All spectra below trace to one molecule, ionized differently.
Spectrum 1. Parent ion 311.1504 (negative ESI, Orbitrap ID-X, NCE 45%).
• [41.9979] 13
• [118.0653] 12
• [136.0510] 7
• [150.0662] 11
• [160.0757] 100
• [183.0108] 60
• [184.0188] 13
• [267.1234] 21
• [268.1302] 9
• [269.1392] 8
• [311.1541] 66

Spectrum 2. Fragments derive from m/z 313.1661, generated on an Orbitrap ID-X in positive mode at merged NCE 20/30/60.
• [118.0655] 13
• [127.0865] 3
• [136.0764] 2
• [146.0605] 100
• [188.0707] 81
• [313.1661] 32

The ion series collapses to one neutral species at 312.1577 from 311.1504 as [M-H]-, 312.1588 from 313.1661 as [M+H]+.
{"formula": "C17H20N4O2", "fragments": "from the [M+H]+ precursor, 188.0707 C11H10NO2+; 146.0605 C9H8NO+; 118.0655 C8H8N+", "smiles": "CC(=O)N1CCc2cc(C(=O)Nc3c(C)c(C)nn3C)ccc21"}
